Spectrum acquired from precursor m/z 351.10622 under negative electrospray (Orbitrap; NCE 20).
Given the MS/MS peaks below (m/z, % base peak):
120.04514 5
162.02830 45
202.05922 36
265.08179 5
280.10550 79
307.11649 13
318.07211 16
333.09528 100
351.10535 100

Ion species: [M-H]-
Annotated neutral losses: H2O (water) to 333.09528
Formula: C16H15F3N4O2
Compound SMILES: CC1(C)c2cccc(C(=O)NO)c2CN1c1cnc(C(F)(F)F)cn1
